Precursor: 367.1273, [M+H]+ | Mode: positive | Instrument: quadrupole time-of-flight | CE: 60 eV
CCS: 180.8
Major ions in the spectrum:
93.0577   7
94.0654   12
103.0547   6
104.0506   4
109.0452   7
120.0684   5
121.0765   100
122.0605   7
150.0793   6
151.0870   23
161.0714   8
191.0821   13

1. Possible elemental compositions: C11H23ClF3N4O2P (+0.3 ppm), C18H17F3N2O3 (+2.4 ppm), C12H19F5N2O5 (-3.8 ppm), C17H23N2O3PS (+9.1 ppm), C8H21ClF2N8O2S (+9.7 ppm); 118 CHNOPSFCl formulas within 10 ppm
2. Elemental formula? C18H17F3N2O3
3. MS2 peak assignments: 161.0714 C9H9N2O+; 151.0870 C8H11N2O+; 122.0605 C7H8NO+; 121.0765 C7H9N2+; 94.0654 C6H8N+
4. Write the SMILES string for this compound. O=C(CCc1ccccc1OC(F)(F)F)Nc1cnc2c(c1)COCC2
